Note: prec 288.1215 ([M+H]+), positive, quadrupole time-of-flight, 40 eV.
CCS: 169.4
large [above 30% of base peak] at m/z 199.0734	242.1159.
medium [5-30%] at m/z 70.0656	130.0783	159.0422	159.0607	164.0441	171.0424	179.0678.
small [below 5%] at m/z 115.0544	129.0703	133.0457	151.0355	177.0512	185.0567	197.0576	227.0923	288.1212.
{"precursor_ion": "C14H17F3NO2+", "fragments": "242.1159 C13H15F3N+; 199.0734 C11H10F3+; 171.0424 C9H6F3+; 159.0422 C8H6F3+; 130.0783 C10H10+", "formula": "C14H16F3NO2", "rdbe": "6", "groups": "carboxylic acid, tertiary amine, benzene ring, piperidine, trifluoromethyl", "smiles": "O=C(O)CN1CCC(c2ccc(C(F)(F)F)cc2)CC1"}
